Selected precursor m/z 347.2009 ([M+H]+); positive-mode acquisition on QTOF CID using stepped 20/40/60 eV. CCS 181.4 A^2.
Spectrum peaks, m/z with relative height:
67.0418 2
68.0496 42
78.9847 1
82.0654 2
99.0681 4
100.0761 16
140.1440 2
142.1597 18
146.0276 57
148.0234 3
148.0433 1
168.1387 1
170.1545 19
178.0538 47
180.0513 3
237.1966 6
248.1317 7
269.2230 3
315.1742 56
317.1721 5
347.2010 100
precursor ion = C16H31N2O4S+
fragments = 315.1742 C15H27N2O3S+, 178.0538 C6H12NO3S+, 170.1545 C10H20NO+, 146.0276 C5H8NO2S+, 68.0496 C4H6N+
neutral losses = CH4O (methanol) to 315.1742
formula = C16H30N2O4S
groups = amide, methoxy, sulfonamide, piperidine, pyrrolidine
smiles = O=S(C)(=O)N1CC(OC)CC1C(=O)N1CCCC(C(C)(C)C)C1
